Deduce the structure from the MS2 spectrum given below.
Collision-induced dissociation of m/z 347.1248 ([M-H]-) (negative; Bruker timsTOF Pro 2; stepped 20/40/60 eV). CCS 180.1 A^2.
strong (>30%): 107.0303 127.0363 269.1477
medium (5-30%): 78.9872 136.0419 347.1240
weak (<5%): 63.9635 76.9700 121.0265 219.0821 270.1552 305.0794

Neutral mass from [M-H]-: 347.1248 + 1.0073 = 348.1321 Da.
Mass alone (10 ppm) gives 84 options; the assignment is C15H22F2N2O3S, error +0.4 ppm, RDBE 5.
Here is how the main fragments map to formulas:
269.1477 C14H19F2N2O-, loss of CH2O2S
127.0363 C7H5F2-, loss of C8H16N2O3S
107.0303 C7H4F-, loss of C8H17FN2O3S
78.9872 CH3O2S-, loss of C14H18F2N2O
76.9700 CHO2S-, loss of C14H20F2N2O
Correct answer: Cc1cc(C(=O)NCCCN(C(C)C)S(C)(=O)=O)c(F)cc1F with formula C15H22F2N2O3S
